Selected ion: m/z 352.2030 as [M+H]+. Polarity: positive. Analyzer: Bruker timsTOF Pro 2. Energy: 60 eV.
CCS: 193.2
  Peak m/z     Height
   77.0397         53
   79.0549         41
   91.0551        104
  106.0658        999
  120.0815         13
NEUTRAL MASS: 351.1947
PRECURSOR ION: C21H26N3O2+
FRAGMENTS: 106.0658 C7H8N+, 91.0551 C7H7+, 79.0549 C6H7+, 77.0397 C6H5+
DIAGNOSTIC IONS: 91.0551 = benzyl/tropylium; 77.0397 = phenyl
FORMULA: C21H25N3O2
RDBE: 11
GROUPS: amide; tertiary amine; benzene ring; pyrrolidine
SMILES: O=C(Cc1ccccc1)NCC(=O)Nc1ccc(CN2CCCC2)cc1
